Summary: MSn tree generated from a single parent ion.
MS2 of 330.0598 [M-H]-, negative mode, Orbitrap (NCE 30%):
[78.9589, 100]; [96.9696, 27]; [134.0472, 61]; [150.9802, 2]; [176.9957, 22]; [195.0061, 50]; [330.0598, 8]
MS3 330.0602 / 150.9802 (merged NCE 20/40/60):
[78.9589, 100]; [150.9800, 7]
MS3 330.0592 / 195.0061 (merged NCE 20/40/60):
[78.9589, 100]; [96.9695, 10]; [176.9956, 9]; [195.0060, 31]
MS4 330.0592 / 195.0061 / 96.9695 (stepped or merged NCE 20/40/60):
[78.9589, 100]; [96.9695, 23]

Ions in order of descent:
C10H13N5O6P-, minus C7H9N5O gives C3H4O5P-
C10H13N5O6P-, minus C5H5N5 gives C5H8O6P-, minus C5H6O2 gives H2O4P-
1. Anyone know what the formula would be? C10H14N5O6P
2. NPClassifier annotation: Carbohydrates > Nucleosides > Purine nucleos(t)ides
3. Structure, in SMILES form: Nc1ncnc2c1ncn2C1CC(O)C(COP(=O)(O)O)O1
4. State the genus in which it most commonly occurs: Homo
